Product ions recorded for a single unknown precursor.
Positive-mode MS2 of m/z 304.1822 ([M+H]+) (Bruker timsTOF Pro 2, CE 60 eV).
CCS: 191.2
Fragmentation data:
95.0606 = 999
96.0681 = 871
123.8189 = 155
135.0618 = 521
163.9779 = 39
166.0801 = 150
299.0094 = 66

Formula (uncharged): C17H22FN3O
Elucidated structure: Cn1cncc1CNCC1(c2ccc(F)cc2)CCOCC1
